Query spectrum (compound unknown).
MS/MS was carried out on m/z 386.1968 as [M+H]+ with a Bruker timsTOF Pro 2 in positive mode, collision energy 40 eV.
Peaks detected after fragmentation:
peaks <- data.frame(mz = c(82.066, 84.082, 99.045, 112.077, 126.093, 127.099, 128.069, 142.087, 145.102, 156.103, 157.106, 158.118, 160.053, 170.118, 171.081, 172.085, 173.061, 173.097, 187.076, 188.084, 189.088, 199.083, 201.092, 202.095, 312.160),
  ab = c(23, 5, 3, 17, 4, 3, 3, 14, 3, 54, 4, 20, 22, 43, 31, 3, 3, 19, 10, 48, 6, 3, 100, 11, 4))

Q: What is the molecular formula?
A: C22H27NO5
Q: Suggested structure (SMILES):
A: CCOC(=O)C1CCN(C(=O)COc2ccc3oc4c(c3c2)CCCC4)CC1
Q: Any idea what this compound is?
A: ethyl 1-(2-{8-oxatricyclo[7.4.0.0,2,7]trideca-1(9),2,4,6-tetraen-4-yloxy}acetyl)piperidine-4-carboxylate
